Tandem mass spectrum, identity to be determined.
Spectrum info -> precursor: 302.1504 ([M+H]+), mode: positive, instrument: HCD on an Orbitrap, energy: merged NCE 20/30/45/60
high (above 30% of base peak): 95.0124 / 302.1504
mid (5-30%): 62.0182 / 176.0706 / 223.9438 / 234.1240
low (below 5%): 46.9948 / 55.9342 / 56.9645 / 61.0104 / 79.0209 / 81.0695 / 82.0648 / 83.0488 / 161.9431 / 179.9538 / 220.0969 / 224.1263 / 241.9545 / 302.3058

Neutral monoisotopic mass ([M+H]+): 302.1504 - 1.0073 = 301.1431 Da
Exam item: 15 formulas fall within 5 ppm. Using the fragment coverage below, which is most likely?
C16H19N3O3 +1.6 ppm, 79%
C14H24NO4P -3.9 ppm, 73%
C11H20ClN7O +4.4 ppm, 80%
Result: C16H19N3O3 (+1.6 ppm, RDBE 9). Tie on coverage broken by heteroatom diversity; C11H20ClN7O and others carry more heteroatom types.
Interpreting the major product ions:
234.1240 C12H16N3O2+, loss of C4H4O
176.0706 C10H10NO2+, loss of C6H10N2O
95.0124 C5H3O2+, loss of C11H17N3O
Matched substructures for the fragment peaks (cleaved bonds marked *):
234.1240 *C(=O)N1CCC(Cc2nc(C3CC3)no2)CC1
176.0706 *C1CCN(C(=O)c2ccco2)CC1
95.0124 *C(=O)c1ccco1
Compound: O=C(c1ccco1)N1CCC(Cc2nc(C3CC3)no2)CC1; Formula: C16H19N3O3
